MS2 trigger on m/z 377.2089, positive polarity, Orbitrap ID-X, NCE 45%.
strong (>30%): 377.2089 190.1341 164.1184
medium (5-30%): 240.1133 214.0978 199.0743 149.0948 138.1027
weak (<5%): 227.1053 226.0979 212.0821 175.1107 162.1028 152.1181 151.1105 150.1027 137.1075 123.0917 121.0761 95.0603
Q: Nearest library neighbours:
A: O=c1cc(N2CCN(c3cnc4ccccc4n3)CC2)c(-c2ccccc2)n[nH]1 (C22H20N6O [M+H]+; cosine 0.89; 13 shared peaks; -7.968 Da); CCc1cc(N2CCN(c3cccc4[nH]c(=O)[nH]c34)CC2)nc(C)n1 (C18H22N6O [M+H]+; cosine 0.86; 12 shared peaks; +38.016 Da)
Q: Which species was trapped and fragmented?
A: [M+H]+
Q: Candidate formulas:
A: C18H33O6P (+0.4 ppm), C13H26ClFN10 (+0.5 ppm), C21H24N6O (+1.2 ppm), C17H29FN2O6 (+1.8 ppm); 32 CHNOPSFCl formulas within 5 ppm
Q: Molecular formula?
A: C21H24N6O
Q: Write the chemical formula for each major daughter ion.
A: 240.1133 C14H14N3O+, 214.0978 C12H12N3O+, 190.1341 C11H16N3+, 164.1184 C9H14N3+, 138.1027 C7H12N3+
Q: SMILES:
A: CC(C)c1nccc(N2CCN(c3cc(=O)[nH]nc3-c3ccccc3)CC2)n1
